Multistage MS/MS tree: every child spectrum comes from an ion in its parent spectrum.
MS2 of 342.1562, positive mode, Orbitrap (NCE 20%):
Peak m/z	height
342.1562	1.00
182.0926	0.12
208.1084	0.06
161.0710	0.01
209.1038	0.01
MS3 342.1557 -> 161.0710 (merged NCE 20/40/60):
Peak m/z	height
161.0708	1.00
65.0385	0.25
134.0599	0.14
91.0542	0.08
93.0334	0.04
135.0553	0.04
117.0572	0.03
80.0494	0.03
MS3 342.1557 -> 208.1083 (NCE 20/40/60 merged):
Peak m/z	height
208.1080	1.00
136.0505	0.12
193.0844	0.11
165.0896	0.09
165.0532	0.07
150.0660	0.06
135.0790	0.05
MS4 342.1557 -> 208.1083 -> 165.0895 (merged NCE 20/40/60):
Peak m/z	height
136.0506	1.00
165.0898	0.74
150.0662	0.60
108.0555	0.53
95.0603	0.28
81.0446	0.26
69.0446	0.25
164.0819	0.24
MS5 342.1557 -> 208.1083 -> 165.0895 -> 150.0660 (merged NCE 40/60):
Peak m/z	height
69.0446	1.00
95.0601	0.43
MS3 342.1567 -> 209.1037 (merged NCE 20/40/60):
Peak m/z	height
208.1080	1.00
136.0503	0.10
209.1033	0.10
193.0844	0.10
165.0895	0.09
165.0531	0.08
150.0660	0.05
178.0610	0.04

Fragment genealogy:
C17H20N5O3+ -(C8H11N3O2)-> C9H9N2O+
C17H20N5O3+ -(C7H6N2O)-> C10H14N3O2+ -(C2H3O)-> C8H11N3O+ -(CH3)-> C7H8N3O+
C17H20N5O3+ -(C8H7NO)-> C9H13N4O2+
{"adduct": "[M+H]+", "formula": "C17H19N5O3", "smiles": "COc1cc(OC)nc(N2CCN(c3nc4ccccc4o3)CC2)n1"}
